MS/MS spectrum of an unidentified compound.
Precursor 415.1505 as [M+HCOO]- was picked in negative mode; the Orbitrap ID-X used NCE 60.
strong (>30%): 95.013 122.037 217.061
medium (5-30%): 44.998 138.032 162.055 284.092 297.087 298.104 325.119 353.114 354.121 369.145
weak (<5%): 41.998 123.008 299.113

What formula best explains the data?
C20H22N2O5
Predicted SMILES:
COc1cc(OC)cc(C(=O)Nc2ccc(N3CCCC3=O)c(OC)c2)c1
